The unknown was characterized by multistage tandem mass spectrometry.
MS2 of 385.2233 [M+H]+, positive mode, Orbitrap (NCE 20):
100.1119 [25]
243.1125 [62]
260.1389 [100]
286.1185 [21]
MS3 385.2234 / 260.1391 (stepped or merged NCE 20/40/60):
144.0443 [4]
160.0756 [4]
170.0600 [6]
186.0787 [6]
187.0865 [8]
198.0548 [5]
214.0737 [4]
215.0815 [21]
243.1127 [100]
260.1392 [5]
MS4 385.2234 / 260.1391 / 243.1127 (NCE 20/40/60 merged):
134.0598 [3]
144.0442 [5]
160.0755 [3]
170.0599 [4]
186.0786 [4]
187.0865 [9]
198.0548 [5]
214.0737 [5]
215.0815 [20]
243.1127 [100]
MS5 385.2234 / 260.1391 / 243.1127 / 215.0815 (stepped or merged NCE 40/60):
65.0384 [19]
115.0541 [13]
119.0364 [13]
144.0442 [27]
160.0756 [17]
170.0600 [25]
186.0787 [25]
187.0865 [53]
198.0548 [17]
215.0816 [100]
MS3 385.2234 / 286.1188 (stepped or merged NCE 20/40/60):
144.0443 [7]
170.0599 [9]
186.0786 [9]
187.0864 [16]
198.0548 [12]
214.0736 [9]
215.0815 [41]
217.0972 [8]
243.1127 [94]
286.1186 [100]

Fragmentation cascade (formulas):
C21H29N4O3+, minus C7H11NO gives C14H18N3O2+, minus H3N gives C14H15N2O2+, minus C2H4 gives C12H11N2O2+
C21H29N4O3+, minus C6H13N gives C15H16N3O3+
So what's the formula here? C21H28N4O3
Which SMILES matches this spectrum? CCOc1ccc(-c2ccc(=O)n(CCNC(=O)NC3CCCCC3)n2)cc1
